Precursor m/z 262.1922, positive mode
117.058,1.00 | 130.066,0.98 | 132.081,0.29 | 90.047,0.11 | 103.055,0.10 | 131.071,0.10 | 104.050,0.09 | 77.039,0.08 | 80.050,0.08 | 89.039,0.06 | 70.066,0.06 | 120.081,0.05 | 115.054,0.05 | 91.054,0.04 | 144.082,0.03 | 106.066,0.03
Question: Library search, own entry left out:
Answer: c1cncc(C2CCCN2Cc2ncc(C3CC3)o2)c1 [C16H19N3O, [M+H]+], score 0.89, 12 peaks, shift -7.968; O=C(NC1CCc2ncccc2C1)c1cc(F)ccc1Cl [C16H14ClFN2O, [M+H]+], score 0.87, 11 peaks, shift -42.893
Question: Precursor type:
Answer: [M+H]+
Question: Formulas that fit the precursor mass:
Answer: C12H24FN3O2 (-1.3 ppm), C15H23N3O (+3.1 ppm), C14H28ClNO (-3.9 ppm), C8H20FN9 (+9.0 ppm); 6 CHNOPSFCl formulas within 10 ppm
Question: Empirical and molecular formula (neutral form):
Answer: C15H23N3O
Question: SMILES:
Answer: c1(C2CCN(CC(=O)NCCC)CC2)ccncc1
Question: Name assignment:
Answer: N-propyl-2-[4-(pyridin-4-yl)piperidin-1-yl]acetamide
Question: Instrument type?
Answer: Bruker timsTOF Pro 2
Question: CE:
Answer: 60 eV
Question: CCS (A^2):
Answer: 172.2
